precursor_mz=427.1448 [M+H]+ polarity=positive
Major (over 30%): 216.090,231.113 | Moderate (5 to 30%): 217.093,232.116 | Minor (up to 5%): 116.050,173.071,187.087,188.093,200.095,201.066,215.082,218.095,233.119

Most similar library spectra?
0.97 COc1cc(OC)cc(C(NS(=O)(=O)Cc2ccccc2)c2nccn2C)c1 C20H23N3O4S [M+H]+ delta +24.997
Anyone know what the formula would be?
C21H22N4O4S
Peak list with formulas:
231.113 C13H15N2O2+, 216.090 C12H12N2O2+, 116.050 C8H6N+
Present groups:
methoxy; nitrile; sulfonamide; benzene ring; imidazole
Top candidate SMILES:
COc1cc(OC)cc(C(NS(=O)(=O)Cc2ccc(C#N)cc2)c2nccn2C)c1
What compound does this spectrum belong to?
1-(4-cyanophenyl)-N-[(3,5-dimethoxyphenyl)(1-methyl-1H-imidazol-2-yl)methyl]methanesulfonamide
Instrument:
Bruker timsTOF Pro 2
CE:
40 eV
CCS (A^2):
199.5
